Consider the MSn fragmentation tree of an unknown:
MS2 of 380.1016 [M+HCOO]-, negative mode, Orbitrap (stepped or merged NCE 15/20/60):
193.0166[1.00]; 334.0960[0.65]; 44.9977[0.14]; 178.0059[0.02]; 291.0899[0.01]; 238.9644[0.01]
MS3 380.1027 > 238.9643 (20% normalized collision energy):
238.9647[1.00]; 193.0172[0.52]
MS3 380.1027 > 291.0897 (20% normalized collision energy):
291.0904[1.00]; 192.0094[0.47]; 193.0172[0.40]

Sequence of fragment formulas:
C17H19ClN3O5- -(C2H3NO3)-> C15H16ClN2O2-
FORMULA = C16H18ClN3O3
SMILES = C1(O)CCC(NC(=O)Nc2cc(-c3cccc(Cl)c3)on2)CC1
